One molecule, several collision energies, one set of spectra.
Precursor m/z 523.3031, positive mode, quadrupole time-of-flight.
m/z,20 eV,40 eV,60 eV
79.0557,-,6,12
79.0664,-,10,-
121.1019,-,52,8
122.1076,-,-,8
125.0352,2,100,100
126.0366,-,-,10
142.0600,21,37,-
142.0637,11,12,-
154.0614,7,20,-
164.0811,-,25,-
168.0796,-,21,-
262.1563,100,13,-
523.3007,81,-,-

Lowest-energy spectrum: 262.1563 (C14H20N3O2+) on top. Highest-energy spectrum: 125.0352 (C5H5N2O2+) on top.
Adduct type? [2M+H]+. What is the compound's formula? C14H19N3O2. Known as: 1-cyclopropyl-2-(5-methoxy-1H-pyrazole-3-carbonyl)-2-azaspiro[3.3]heptane. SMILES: COc1cc(C(=O)N2CC3(CCC3)C2C2CC2)n[nH]1.
